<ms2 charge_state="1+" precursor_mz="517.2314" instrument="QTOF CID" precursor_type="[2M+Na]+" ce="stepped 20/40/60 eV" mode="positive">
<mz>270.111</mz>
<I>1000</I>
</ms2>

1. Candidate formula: C14H17NO3
2. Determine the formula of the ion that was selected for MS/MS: C28H34N2NaO6+
3. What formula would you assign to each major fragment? 270.111 C14H17NNaO3+
